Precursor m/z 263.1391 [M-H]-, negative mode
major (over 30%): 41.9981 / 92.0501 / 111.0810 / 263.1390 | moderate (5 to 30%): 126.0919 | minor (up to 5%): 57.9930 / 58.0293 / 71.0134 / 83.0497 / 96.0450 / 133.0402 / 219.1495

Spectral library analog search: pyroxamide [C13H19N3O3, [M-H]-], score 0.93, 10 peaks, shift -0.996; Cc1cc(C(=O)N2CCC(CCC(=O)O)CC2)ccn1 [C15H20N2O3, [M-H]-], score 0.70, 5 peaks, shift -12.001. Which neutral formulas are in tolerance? C9H21ClN6O (-0.6 ppm), C14H23ClF2 (+2.8 ppm), C12H22F2N2S (-3.0 ppm), C14H20N2O3 (-3.8 ppm); 6 CHNOPSFCl formulas within 5 ppm. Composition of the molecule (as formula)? C14H20N2O3. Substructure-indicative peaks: 41.9981 = cyanate. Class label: Benzenoids / Benzene and substituted derivatives. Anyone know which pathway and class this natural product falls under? Amino acids and Peptides > Small peptides > Dipeptides. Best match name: Vorinostat. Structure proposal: O=C(CCCCCCC(=O)Nc1ccccc1)NO. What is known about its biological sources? Humicola fuscoatra. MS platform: Orbitrap ID-X. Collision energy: stepped or merged NCE 20/30/60.
